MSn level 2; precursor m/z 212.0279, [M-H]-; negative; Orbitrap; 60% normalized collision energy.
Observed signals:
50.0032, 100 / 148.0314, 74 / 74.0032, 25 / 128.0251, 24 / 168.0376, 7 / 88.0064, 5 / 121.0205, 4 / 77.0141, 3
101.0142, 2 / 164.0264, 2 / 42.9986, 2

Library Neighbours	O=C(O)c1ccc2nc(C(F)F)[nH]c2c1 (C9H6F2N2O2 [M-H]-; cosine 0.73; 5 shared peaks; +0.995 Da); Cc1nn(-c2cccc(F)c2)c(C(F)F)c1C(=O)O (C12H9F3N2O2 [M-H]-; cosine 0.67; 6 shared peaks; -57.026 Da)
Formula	C8H5F2N3O2
Smiles	O=C(O)c1c(C(F)F)nc2cnccn12
